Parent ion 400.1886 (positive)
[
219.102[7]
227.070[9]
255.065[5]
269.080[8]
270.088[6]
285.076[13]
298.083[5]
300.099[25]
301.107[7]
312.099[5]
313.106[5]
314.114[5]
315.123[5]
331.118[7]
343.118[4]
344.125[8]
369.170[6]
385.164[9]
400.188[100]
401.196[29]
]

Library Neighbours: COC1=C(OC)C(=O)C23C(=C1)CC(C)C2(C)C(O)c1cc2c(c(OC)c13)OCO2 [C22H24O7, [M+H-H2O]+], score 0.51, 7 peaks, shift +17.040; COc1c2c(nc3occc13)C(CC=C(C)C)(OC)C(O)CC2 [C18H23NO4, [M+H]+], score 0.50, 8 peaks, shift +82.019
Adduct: [M]+
Formula: C23H28O6
Precursor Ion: C23H28O6+
Np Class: Shikimates and Phenylpropanoids; Lignans; Dibenzocyclooctadienes lignans
Groups: methoxy; benzene ring
Smiles: COc1cc2c(c(OC)c1OC)-c1c(cc3c(c1OC)OCO3)CC(C)C(C)C2
Name: Schisandrin B
Reported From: Schisandra chinensis, Schisandra sphenanthera, Schisandra rubriflora, among others
Instrument: Orbitrap ID-X, MSn scans merged into one pseudo-MS2
Collision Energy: stepped or merged NCE 20/30/40/60
